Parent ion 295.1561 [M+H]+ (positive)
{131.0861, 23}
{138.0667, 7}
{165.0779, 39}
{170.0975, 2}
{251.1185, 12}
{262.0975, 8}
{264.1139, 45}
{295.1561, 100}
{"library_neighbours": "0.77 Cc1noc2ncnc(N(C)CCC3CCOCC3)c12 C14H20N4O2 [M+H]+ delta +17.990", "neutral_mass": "294.1481", "formula": "C17H18N4O", "precursor_ion": "C17H19N4O+", "smiles": "Cc1noc2ncnc(N(C)C3CCc4ccccc4C3)c12", "instrument": "Bruker timsTOF Pro 2", "collision_energy": "20 eV", "ccs": "168.5"}
